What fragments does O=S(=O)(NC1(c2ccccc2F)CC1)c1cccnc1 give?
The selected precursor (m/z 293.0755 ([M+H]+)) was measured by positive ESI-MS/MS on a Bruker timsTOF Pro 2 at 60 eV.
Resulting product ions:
ion at 78.0351, 0.07; ion at 79.0424, 1.00; ion at 96.0452, 0.08; ion at 102.0346, 0.07; ion at 103.0548, 0.12 [C8H7+]; ion at 109.0453, 0.22 [C7H6F+]; ion at 115.0548, 0.22; ion at 122.0414, 0.06 [C7H5FN+]; ion at 133.0454, 0.25 [C9H6F+]; ion at 135.0485, 0.36; ion at 150.0719, 0.25 [C9H9FN+]; ion at 159.0229, 0.08
